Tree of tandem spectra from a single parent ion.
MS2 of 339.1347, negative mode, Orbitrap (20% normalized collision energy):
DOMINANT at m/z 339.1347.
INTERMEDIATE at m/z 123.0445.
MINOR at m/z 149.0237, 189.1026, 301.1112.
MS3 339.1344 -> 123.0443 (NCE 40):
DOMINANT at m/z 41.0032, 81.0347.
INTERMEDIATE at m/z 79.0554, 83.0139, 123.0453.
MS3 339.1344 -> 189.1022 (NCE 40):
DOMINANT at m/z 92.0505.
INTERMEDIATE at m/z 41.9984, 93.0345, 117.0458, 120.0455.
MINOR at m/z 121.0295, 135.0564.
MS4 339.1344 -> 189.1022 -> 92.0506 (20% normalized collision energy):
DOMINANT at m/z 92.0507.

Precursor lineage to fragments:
C19H19N2O4- -(C12H12N2O2)-> C7H7O2-
C19H19N2O4- -(C8H6O3)-> C11H13N2O- -(C5H7NO)-> C6H6N-
{"adduct": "[M-H]-", "formula": "C19H20N2O4", "smiles": "Cc1cc(=O)oc(C)c1C(=O)Nc1ccccc1C(=O)N1CCCC1"}
